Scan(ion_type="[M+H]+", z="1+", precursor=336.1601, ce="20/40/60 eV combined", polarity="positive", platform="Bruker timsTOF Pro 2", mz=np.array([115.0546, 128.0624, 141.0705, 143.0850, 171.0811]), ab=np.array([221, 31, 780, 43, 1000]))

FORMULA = C21H21NO3
GROUPS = methoxy; secondary amine; benzene ring
SMILES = C1COc2cccc(CNCc3c(OC)ccc4ccccc34)c2O1
